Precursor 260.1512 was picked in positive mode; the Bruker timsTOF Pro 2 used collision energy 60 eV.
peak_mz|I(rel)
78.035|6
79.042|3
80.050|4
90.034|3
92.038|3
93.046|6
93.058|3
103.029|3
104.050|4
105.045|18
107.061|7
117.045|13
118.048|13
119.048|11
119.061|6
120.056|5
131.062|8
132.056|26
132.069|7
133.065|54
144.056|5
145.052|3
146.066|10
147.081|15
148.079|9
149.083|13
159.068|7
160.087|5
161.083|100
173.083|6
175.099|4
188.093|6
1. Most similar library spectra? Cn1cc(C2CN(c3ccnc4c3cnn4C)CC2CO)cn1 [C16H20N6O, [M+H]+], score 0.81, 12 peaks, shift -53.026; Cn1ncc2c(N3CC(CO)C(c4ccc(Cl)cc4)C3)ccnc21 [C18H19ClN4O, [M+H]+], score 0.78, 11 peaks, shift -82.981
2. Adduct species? [M+H]+
3. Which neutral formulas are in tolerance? C10H18FN5O2 (-2.0 ppm), C13H17N5O (+2.4 ppm), C11H22N3O2P (-4.0 ppm), C8H17F4N5 (+7.4 ppm); 8 CHNOPSFCl formulas within 10 ppm
4. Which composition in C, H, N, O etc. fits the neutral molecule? C13H17N5O
5. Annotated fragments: 161.083 C8H9N4+, 149.083 C7H9N4+, 132.056 C7H6N3+
6. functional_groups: lactam; pyridine; piperazine; pyrazole
7. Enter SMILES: N1(c2ccnc3c2cnn3C)CC(=O)N(C)C(C)C1
